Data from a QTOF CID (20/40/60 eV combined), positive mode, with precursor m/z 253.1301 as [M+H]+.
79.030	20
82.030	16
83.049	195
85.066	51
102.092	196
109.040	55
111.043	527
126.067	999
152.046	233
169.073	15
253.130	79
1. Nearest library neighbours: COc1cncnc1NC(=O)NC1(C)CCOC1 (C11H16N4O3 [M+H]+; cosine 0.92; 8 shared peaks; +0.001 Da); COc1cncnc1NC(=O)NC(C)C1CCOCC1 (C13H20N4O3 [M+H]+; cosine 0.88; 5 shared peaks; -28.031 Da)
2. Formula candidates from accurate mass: C11H16N4O3 (+2.3 ppm), C11H24O2S2 (+4.2 ppm), C10H21ClN2O3 (-4.9 ppm), C6H17ClN8O (+5.7 ppm), C11H16F4N2 (-8.5 ppm); 11 CHNOPSFCl formulas within 10 ppm
3. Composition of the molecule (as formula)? C11H16N4O3
4. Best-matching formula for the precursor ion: C11H17N4O3+
5. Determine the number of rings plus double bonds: 6
6. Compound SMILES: COc1cncnc1NC(=O)NCC1CCCO1
